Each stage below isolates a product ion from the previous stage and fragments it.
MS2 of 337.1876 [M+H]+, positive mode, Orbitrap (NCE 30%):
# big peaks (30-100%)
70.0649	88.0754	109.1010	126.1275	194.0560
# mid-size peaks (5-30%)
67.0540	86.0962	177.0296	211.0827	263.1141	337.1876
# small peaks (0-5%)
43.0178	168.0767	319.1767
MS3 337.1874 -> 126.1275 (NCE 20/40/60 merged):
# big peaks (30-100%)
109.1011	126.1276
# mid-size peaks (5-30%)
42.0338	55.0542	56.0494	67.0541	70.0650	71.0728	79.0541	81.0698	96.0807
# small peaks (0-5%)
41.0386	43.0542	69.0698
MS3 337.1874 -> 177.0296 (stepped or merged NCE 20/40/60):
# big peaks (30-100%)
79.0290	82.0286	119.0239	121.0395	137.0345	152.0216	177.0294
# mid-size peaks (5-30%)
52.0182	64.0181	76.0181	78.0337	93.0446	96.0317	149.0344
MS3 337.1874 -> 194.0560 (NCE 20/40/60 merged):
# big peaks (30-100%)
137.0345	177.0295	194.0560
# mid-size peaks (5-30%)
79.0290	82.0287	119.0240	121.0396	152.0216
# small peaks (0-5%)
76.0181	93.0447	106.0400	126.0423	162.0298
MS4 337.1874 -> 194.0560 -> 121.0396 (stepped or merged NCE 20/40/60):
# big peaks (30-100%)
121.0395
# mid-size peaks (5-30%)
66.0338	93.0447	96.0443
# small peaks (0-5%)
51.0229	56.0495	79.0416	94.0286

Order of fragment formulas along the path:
C16H25N4O4+ -(C8H9N3O4)-> C8H16N+
C16H25N4O4+ -(C8H20N2O)-> C8H5N2O3+
C16H25N4O4+ -(C8H17NO)-> C8H8N3O3+ -(C2H3NO2)-> C6H5N2O+
formula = C16H24N4O4
smiles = c1nc(OC)c(C(N)=O)cc1NC(=O)NC1CC(C)(C)OC1(C)C
